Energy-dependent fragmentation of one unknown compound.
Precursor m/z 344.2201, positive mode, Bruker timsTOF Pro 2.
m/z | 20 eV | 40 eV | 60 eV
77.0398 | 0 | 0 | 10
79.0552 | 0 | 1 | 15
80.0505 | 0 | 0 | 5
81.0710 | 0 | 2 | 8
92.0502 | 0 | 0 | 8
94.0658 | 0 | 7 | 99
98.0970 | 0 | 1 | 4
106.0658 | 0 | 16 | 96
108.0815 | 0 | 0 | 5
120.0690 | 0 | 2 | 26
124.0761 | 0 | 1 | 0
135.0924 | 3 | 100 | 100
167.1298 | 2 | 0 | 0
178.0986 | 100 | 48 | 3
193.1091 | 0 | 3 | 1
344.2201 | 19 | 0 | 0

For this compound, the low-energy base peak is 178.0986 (C9H12N3O+) and the high-energy base peak is 135.0924 (C8H11N2+).
{"adduct": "[M+H]+", "fragments": "178.0986 C9H12N3O+, 135.0924 C8H11N2+, 120.0690 C7H8N2+, 106.0658 C7H8N+, 94.0658 C6H8N+, 79.0552 C6H7+, 77.0398 C6H5+", "formula": "C17H25N7O", "smiles": "CN(C)c1cccc(CNC(=O)N2CCC(Cn3cncn3)CC2)n1"}
